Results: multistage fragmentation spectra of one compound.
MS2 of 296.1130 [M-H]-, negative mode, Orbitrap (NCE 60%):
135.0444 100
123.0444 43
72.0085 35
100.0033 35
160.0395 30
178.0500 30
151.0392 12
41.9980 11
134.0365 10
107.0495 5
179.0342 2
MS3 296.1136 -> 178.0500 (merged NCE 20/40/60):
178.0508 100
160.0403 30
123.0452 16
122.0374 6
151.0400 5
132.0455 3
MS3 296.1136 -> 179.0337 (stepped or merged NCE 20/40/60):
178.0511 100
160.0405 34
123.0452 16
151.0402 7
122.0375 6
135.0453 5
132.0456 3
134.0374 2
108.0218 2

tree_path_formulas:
C14H18NO6- -(C5H10O3)-> C9H8NO3-
C14H18NO6- -(C5H11NO2)-> C9H7O4-
Which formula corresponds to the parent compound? C14H19NO6. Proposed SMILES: CC(C)(C)OC(=O)NC(Cc1ccc(O)c(O)c1)C(=O)O.
